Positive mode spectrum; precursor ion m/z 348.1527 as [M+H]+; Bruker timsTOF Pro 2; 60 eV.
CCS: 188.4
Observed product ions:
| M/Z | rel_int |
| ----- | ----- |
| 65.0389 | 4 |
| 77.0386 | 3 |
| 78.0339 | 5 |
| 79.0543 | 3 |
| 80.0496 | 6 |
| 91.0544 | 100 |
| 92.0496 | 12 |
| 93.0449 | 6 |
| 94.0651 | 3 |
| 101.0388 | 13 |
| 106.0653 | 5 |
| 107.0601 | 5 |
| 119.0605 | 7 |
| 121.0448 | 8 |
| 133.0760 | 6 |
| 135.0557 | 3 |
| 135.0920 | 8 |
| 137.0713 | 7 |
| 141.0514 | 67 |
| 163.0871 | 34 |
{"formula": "C18H19F2N3O2", "precursor_ion": "C18H20F2N3O2+", "fragments": "163.0871 C9H11N2O+, 141.0514 C8H7F2+, 137.0713 C7H9N2O+, 135.0920 C8H11N2+, 121.0448 C8H6F+, 119.0605 C7H7N2+, 101.0388 C8H5+, 91.0544 C7H7+", "rdbe": "10", "smiles": "O=C(NCc1ccc(C(F)F)cc1)c1cc(N2CCOCC2)ccn1"}
